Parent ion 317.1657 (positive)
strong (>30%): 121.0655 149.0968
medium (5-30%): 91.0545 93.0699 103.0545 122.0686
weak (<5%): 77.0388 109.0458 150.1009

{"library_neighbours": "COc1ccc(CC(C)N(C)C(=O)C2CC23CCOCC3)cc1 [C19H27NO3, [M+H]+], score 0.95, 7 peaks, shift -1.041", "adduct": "[M+H]+", "formula": "C18H21FN2O2", "fragments": "109.0458 C7H6F+; 103.0545 C8H7+; 93.0699 C7H9+; 91.0545 C7H7+; 77.0388 C6H5+", "diagnostic_ions": "109.0458 = fluorobenzyl, 91.0545 = benzyl/tropylium, 77.0388 = phenyl", "groups": "urea, benzene ring, aryl fluoride", "smiles": "CCOc1ccc(C(C)NC(=O)NCc2ccccc2F)cc1", "name": "3-[1-(4-ethoxyphenyl)ethyl]-1-[(2-fluorophenyl)methyl]urea", "instrument": "Bruker timsTOF Pro 2", "collision_energy": "40 eV", "ccs": "174.7"}
